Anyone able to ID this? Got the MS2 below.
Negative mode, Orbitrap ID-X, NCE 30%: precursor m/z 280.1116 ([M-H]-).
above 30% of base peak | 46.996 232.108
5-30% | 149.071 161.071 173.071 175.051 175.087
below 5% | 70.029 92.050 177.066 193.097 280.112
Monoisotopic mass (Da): 281.1198. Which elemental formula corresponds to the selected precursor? C13H18N3O2S-. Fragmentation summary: 232.108 C12H14N3O2-; 173.071 C10H9N2O-; 46.996 CH3S-. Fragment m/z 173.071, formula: C10H9N2O-. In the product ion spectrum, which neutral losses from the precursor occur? CH4S (methanethiol) to 232.108. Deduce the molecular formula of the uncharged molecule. C13H19N3O2S. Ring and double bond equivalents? 6. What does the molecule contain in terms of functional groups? amide, primary amine, thioether, benzene ring. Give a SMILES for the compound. O=C(NC)c1cccc(NC(=O)C(N)CCSC)c1.
